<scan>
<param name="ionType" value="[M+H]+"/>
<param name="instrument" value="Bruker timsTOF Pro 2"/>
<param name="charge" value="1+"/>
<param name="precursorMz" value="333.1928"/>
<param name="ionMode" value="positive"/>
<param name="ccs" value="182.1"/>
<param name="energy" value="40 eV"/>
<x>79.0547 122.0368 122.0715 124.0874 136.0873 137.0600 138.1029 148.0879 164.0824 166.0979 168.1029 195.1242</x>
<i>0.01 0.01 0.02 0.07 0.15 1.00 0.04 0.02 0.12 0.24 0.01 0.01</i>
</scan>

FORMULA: C17H24N4O3
FRAGMENTS: 166.0979 C8H12N3O+; 164.0824 C8H10N3O+; 137.0600 C8H9O2+; 136.0873 C7H10N3+; 124.0874 C6H10N3+
SMILES: CCc1cc(C)c(C(=O)N(C)CC2OCCC2c2nc(C)n[nH]2)o1
